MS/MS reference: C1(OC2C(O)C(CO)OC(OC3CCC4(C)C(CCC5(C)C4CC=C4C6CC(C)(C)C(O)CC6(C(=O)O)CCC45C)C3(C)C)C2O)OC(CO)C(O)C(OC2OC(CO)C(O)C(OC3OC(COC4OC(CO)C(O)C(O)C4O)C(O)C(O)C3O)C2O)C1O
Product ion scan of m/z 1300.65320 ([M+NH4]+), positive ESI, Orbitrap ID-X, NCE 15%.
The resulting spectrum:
145.04984; 5 / 163.05977; 5 / 289.09247; 3 / 325.11313; 100 / 425.34210; 5 / 437.34329; 4 / 455.35333; 4 / 487.16647; 8
